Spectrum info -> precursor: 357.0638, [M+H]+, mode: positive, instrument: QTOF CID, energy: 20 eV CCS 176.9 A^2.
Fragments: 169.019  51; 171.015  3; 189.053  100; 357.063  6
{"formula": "C14H11F3N4O2S", "precursor_ion": "C14H12F3N4O2S+", "fragments": "189.053 C9H8F3O+", "name": "5-(1,2-oxazol-3-yl)-N-{1-[4-(trifluoromethoxy)phenyl]ethyl}-1,3,4-thiadiazol-2-amine", "smiles": "CC(Nc1nnc(-c2ccon2)s1)c1ccc(OC(F)(F)F)cc1"}
